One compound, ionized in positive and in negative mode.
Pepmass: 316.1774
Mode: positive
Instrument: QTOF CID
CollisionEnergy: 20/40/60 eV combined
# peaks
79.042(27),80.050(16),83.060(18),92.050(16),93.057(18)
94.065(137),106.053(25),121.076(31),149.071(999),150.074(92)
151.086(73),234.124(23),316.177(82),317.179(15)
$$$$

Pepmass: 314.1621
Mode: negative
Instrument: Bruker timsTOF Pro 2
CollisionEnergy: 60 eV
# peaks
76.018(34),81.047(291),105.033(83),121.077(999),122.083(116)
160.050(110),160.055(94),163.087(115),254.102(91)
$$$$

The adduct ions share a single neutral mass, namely 315.1701 from 316.1774 as [M+H]+, 315.1694 from 314.1621 as [M-H]-.
From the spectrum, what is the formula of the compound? C16H21N5O2. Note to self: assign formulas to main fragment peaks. from the [M+H]+ precursor, 151.086 C8H11N2O+; 149.071 C8H9N2O+; 121.076 C7H9N2+. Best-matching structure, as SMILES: CN(C)c1ccc(C(=O)NC2CCOC2c2ccnn2C)cn1. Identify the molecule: 6-(dimethylamino)-N-[(2S,3S)-2-(1-methyl-1H-pyrazol-5-yl)oxolan-3-yl]pyridine-3-carboxamide.
